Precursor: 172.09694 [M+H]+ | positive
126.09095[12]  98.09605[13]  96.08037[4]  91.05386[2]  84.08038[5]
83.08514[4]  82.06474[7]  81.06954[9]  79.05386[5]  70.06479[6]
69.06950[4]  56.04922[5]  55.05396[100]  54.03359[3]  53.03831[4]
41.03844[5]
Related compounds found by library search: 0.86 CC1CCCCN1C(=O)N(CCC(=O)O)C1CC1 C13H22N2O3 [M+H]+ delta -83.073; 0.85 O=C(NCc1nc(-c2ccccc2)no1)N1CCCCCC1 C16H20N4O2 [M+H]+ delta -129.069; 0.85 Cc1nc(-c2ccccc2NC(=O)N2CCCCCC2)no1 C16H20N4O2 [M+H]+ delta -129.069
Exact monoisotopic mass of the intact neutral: 171.0895
Formulas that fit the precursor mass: C8H13NO3 (+0.7 ppm)
Formula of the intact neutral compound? C8H13NO3
Instrument: Orbitrap ID-X
Energy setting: 60% (normalized)
